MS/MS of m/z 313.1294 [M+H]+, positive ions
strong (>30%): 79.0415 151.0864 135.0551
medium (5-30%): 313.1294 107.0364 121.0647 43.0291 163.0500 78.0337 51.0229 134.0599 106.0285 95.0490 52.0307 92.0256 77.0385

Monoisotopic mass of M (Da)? 312.1222
Chemical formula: C16H16N4O3
Fragment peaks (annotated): 163.0500 C8H7N2O2+, 151.0864 C8H11N2O+, 135.0551 C7H7N2O+, 134.0599 C8H8NO+, 107.0364 C6H5NO+, 79.0415 C5H5N+, 78.0337 C5H4N+, 43.0291 CH3N2+
Key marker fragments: 77.0385 = phenyl
Annotated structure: COc1ccc(C=NNC(=O)CNC(=O)c2ccncc2)cc1
Instrument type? Orbitrap ID-X, MSn scans merged into one pseudo-MS2
Energy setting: merged NCE 20/30/40/60
